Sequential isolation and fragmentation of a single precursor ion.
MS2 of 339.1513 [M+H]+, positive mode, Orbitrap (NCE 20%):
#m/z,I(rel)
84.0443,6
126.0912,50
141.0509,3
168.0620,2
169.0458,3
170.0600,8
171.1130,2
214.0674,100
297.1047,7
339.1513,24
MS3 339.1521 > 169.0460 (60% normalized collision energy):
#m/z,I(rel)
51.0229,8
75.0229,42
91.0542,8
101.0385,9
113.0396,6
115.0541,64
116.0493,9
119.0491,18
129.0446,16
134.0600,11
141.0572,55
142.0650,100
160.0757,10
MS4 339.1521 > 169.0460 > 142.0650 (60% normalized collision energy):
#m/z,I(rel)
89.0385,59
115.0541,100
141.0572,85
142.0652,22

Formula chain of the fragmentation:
C17H21F2N2O3+ -(C8H14N2O2)-> C9H7F2O+
{"formula": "C17H20F2N2O3", "smiles": "CC(C)N1C(=O)CCC1C(=O)NC1(c2c(F)cccc2F)COC1"}
